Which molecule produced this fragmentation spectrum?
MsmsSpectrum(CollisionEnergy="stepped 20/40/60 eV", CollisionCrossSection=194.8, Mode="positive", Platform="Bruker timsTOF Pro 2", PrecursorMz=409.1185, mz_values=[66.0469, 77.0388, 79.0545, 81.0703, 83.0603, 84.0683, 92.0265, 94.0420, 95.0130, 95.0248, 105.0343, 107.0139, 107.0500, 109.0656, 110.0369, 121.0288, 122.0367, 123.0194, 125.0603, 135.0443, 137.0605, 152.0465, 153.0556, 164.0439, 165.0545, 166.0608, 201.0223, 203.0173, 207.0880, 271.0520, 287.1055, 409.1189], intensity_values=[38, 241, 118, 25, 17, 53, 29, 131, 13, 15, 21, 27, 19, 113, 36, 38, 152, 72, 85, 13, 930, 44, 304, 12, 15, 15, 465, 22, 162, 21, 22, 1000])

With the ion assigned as [M+H]+, the free molecule has mass 409.1185 - 1.0073 = 408.1112.
A 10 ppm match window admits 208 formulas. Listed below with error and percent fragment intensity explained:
C18H16N8O2S -1.1 ppm, 100%
C12H15F3N8O5 -1.3 ppm, 100%
C17H20N4O6S +2.1 ppm, 100%
Candidates C17H20N4O6S and C18H16N8O2S explain the spectrum equally; C17H20N4O6S is correct (+2.1 ppm, RDBE 10).
Given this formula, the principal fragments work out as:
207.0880 C9H11N4O2+, loss of C8H10O4S
137.0605 C8H9O2+, loss of C9H12N4O4S
125.0603 C7H9O2+, loss of C10H12N4O4S
123.0194 C5H3N2O2+, loss of C12H18N2O4S
109.0656 C7H9O+, loss of C10H12N4O5S
79.0545 C6H7+, loss of C11H14N4O6S
77.0388 C6H5+, loss of C11H16N4O6S; phenyl
Taken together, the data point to COc1ccc(S(=O)(=O)N2CCN(C(=O)c3ccc(=O)[nH]n3)CC2)cc1OC (C17H20N4O6S).
